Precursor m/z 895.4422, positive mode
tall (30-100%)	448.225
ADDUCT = [2M+H]+
FORMULA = C26H29N3O4
PRECURSOR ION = C52H59N6O8+
INSTRUMENT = Bruker timsTOF Pro 2
COLLISION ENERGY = 20 eV
CCS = 283.8
